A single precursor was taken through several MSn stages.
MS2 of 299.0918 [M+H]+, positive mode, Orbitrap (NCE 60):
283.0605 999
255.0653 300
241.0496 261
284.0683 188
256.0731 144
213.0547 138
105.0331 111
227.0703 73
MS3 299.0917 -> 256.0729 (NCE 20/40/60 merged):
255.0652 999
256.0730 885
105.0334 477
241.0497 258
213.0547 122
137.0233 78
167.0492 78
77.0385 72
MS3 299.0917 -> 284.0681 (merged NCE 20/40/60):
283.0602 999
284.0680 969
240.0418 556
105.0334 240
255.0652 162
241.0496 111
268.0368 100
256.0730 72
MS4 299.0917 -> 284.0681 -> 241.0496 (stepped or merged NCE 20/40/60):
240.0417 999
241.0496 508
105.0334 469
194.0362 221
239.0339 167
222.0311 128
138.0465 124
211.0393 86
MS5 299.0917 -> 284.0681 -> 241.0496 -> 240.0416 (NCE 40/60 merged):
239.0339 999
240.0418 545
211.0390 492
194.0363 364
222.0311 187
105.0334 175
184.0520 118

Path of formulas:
C17H15O5+ -(C2H3O)-> C15H12O4+
C17H15O5+ -(CH3)-> C16H12O5+ -(C2H3O)-> C14H9O4+ -(H)-> C14H8O4+
formula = C17H14O5
np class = Shikimates and Phenylpropanoids > Flavonoids > Flavonols
smiles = COc1cc(O)c2c(=O)c(OC)c(-c3ccccc3)oc2c1
name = 5-Hydroxy-3,7-dimethoxyflavone
reported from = Kaempferia parviflora, Heliotropium stenophyllum, Heliotropium pycnophyllum, Heliotropium megalanthum and 3 more
